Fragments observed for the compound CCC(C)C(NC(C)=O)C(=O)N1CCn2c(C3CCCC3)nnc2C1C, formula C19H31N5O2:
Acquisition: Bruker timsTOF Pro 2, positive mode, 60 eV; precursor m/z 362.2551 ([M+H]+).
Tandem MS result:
Small: m/z 72.0446, 96.0812, 122.0712, 128.1072, 136.0875, 163.0981, 178.1345
Medium: m/z 69.0701, 70.0653, 96.0556, 138.1030, 191.1292, 205.1454, 207.1604
Large: m/z 86.0967, 164.1186
Collision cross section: 189.2
